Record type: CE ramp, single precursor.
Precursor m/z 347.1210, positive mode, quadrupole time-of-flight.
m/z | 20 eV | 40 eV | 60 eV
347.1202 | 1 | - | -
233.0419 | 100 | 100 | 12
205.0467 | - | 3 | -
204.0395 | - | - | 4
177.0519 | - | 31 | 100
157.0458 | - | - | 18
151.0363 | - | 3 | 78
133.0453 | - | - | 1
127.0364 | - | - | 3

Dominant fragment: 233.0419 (C13H7F2O2+) at low energy, 177.0519 (C11H7F2+) at high energy.
1. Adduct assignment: [M+H]+
2. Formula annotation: C18H16F2N2O3
3. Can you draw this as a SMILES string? O=C1CCN(C(=O)c2ccc(Oc3ccc(F)cc3F)cc2)CCN1
4. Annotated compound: 1-[4-(2,4-difluorophenoxy)benzoyl]-1,4-diazepan-5-one
